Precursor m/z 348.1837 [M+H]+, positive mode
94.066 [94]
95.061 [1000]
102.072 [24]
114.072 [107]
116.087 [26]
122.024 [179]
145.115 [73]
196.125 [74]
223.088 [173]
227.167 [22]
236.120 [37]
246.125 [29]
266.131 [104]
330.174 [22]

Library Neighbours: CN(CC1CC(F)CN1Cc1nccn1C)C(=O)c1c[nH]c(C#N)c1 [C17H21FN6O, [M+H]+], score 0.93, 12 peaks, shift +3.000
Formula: C17H22FN5O2
Fragments: 223.088 C11H12FN2O2+, 122.024 C6H4NO2+, 114.072 C6H9FN+
Groups: amide; tertiary amine; pyridine; pyrrolidine; imidazole
Smiles: CN(CC1CC(F)CN1Cc1nccn1C)C(=O)c1cccnc1O
Instrument: Bruker timsTOF Pro 2
Collision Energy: 40 eV
Ccs: 173.5
